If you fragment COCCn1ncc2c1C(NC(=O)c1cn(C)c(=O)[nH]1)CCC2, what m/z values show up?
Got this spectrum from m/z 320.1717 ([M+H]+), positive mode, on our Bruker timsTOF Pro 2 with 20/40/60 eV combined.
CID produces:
179.119 : 100 C10H15N2O+ | 149.108 : 14 C9H13N2+ | 147.092 : 11 C9H11N2+ | 121.077 : 7 C7H9N2+ | 107.062 : 5 C6H7N2+ | 320.172 : 5 C15H22N5O3+ | 94.066 : 3 | 125.035 : 3 C5H5N2O2+ | 120.081 : 3 C8H10N+ | 77.039 : 2
